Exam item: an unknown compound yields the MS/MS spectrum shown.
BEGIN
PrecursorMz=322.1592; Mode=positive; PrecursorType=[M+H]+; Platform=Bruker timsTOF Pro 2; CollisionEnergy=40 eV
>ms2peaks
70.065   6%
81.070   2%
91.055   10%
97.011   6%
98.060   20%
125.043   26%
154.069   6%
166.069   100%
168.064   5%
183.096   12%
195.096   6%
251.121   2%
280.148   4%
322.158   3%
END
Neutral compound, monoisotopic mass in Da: 321.1511. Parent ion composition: C16H24N3O2S+. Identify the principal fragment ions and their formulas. 195.096 C10H15N2S+, 183.096 C9H15N2S+, 166.069 C9H12NS+, 154.069 C8H12NS+, 125.043 C7H9S+, 98.060 C5H8NO+, 97.011 C5H5S+, 70.065 C4H8N+. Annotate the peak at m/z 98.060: C5H8NO+. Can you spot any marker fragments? 70.065 = pyrrolinium (proline/pyrrolidine immonium). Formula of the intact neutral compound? C16H23N3O2S. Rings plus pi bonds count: 7. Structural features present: amide, pyrrolidine, thiazole. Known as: 1-acetyl-N-[(2-methyl-4,5,6,7-tetrahydro-1,3-benzothiazol-4-yl)methyl]pyrrolidine-3-carboxamide. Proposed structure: CC(=O)N1CCC(C(=O)NCC2CCCc3sc(C)nc32)C1.
